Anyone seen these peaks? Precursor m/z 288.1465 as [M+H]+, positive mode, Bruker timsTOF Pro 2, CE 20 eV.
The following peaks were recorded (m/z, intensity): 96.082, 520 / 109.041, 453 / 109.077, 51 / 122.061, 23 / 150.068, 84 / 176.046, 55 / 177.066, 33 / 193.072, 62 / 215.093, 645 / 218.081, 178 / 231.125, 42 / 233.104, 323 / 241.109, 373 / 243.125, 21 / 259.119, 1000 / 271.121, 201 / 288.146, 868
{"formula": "C14H17N5O2", "smiles": "O=C(NC1CC2(C1)CC2N)c1cc(-c2ccn(C)n2)on1"}
